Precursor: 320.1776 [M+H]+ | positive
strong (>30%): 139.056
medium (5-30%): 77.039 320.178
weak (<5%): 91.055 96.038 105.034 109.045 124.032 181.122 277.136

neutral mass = 319.1696
candidate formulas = C9H24ClF2N7O (+1.4 ppm), C17H22FN3O2 (+2.3 ppm), C12H25N5O3S (+7.9 ppm); 23 CHNOPSFCl formulas within 10 ppm
formula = C17H22FN3O2
groups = methoxy; tertiary amine; benzene ring; morpholine; pyrazole; aryl fluoride
smiles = c1cc(CN2CCOCC2c2c(C)n[nH]c2C)cc(F)c1OC
instrument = Bruker timsTOF Pro 2
collision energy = stepped 20/40/60 eV
ccs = 176.5
